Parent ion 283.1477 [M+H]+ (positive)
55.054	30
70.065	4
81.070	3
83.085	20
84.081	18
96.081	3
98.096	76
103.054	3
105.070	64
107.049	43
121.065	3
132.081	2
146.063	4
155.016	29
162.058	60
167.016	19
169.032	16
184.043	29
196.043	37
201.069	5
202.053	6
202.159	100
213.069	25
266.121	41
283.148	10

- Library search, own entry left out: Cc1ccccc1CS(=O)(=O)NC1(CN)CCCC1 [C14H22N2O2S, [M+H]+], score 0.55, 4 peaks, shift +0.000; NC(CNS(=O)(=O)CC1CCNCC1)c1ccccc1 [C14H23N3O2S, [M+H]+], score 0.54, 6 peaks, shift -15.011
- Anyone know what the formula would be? C14H22N2O2S
- Label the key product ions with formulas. 266.121 C14H20NO2S+, 196.043 C9H10NO2S+, 162.058 C6H12NO2S+, 105.070 C8H9+, 98.096 C6H12N+
- Any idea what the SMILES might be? CC1CCCCN1S(=O)(=O)c1ccc(CCN)cc1
- Instrument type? Orbitrap ID-X
- Energy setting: NCE 30%
